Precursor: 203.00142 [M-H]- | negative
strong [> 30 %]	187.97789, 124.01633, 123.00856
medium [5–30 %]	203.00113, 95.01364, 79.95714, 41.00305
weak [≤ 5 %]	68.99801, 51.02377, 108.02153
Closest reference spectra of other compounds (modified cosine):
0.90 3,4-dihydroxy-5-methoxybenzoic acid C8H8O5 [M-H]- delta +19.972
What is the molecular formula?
C7H8O5S
Main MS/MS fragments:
187.97789 C6H4O5S-; 79.95714 O3S-
Which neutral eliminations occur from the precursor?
CH3 (a methyl radical) to 187.97789
Which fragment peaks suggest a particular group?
79.95714 = SO3 radical anion
What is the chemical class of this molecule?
Methoxyphenols
Top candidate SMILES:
c1(S(=O)(=O)O)ccc(O)c(OC)c1
Name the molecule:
4-hydroxy-3-methoxybenzenesulfonic acid
Instrument:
Orbitrap ID-X, MSn scans merged into one pseudo-MS2
Collision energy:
stepped or merged NCE 20/30/40/60
